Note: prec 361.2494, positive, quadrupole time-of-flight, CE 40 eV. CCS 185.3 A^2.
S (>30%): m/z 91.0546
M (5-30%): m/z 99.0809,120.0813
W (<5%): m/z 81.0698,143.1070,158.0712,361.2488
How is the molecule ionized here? [M+H]+
Best-fit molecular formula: C21H32N2O3
Give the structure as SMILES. CC(OCC1CCCCO1)C(=O)NCC1(C)CN(Cc2ccccc2)C1
